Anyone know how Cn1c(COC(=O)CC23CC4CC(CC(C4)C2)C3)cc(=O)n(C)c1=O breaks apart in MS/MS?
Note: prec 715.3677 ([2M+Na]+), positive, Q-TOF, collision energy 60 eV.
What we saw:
major | 369.179 [C19H26N2NaO4+]
minor | 190.159	218.156
Collision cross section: 265.3
